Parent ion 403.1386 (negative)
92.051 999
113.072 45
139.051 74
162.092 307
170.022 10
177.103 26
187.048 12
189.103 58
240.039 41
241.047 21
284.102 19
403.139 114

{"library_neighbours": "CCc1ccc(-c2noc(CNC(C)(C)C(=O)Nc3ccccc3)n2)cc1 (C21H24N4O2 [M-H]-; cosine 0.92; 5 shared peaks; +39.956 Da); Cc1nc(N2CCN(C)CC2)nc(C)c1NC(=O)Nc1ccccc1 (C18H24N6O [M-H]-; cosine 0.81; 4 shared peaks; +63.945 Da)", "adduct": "[M-H]-", "neutral_mass": "404.1460", "candidate_formulas": "C20H19F3N4O2 (-0.3 ppm), C15H33O6PS2 (+0.6 ppm), C18H25FO9 (-5.9 ppm), C15H20N10O2S (-8.1 ppm), C18H29O6PS (+9.0 ppm); 155 CHNOPSFCl formulas within 10 ppm", "formula": "C20H19F3N4O2", "precursor_ion": "C20H18F3N4O2-", "fragments": "240.039 C10H5F3N3O-; 189.103 C11H13N2O-; 162.092 C10H12NO-; 113.072 C5H9N2O-; 92.051 C6H6N-", "rdbe": "12", "groups": "amide; secondary amine; benzene ring; trifluoromethyl", "smiles": "CC(C)(NCc1nc(-c2cccc(C(F)(F)F)c2)no1)C(=O)Nc1ccccc1", "instrument": "Bruker timsTOF Pro 2", "collision_energy": "20/40/60 eV combined", "ccs": "199.4"}
